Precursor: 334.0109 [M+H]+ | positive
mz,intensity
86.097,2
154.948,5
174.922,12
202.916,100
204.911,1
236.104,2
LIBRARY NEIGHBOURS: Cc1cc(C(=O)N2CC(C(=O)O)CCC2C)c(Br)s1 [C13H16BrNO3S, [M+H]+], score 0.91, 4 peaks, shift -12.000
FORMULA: C12H16BrNO3S
PRECURSOR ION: C12H17BrNO3S+
SMILES: CC(CS(=O)(=O)c1ccc(Br)cc1)C(=O)N(C)C
INSTRUMENT: Bruker timsTOF Pro 2
COLLISION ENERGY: 40 eV
CCS: 164.7
